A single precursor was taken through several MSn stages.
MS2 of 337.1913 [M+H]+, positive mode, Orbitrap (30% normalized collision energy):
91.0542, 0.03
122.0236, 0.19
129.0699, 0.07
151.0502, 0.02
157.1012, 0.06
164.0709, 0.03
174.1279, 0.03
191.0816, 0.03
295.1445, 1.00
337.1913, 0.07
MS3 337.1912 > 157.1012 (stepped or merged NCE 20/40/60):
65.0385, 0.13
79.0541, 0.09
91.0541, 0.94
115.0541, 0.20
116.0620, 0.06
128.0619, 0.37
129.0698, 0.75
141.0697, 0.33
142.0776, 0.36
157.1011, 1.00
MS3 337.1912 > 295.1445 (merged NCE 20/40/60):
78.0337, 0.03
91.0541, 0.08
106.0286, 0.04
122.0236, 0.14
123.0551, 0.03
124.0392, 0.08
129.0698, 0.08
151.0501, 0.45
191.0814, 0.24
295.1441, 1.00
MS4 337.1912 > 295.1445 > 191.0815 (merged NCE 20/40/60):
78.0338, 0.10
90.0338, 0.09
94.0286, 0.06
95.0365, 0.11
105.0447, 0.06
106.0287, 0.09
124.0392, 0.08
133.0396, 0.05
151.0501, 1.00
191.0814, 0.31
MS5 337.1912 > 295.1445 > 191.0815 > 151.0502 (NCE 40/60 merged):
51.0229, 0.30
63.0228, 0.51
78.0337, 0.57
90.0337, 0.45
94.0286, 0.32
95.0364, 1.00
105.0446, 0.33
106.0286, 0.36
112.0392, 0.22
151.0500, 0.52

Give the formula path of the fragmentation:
C21H25N2O2+ -(C9H12N2O2)-> C12H13+
C21H25N2O2+ -(C3H6)-> C18H19N2O2+ -(C8H8)-> C10H11N2O2+ -(C3H4)-> C7H7N2O2+
1. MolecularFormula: C21H24N2O2
2. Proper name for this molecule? 6-phenyl-2-[6-(propan-2-yloxy)pyridine-3-carbonyl]-2-azaspiro[3.3]heptane
3. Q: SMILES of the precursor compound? CC(C)Oc1ccc(C(=O)N2CC3(CC(c4ccccc4)C3)C2)cn1
